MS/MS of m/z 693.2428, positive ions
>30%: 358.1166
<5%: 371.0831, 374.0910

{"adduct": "[2M+Na]+", "neutral_mass": "335.1270", "formula": "C19H17N3O3", "fragments": "358.1166 C19H17N3NaO3+", "instrument": "Bruker timsTOF Pro 2", "collision_energy": "20 eV", "ccs": "254.1"}
